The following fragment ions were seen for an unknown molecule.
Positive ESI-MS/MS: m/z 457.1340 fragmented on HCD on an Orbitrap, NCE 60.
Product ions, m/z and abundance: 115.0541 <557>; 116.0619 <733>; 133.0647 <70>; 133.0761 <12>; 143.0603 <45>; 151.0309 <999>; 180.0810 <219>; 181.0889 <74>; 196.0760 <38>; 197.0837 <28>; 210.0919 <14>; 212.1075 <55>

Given [M+H]+, one obtains M = 457.1340 - 1.0073 = 456.1267 Da.
Elemental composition C24H25ClN2O3S (-1.6 ppm, RDBE 13), picked from 164 formulas within 5 ppm.
Formulas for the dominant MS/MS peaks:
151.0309 C9H8Cl+, loss of C15H18N2O3S
116.0619 C9H8+, loss of C15H18ClN2O3S
115.0541 C9H7+, loss of C15H19ClN2O3S
The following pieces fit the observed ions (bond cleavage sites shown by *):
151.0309 *CC=Cc1ccc(Cl)cc1
116.0619 *CC=Cc1ccc(*)cc1
115.0541 *CC=Cc1ccc(*)cc1
Class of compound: Sulfanilides
Our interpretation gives kn-92 (C24H25ClN2O3S): COc1ccc(S(=O)(=O)Nc2ccccc2CN(C)CC=Cc2ccc(Cl)cc2)cc1
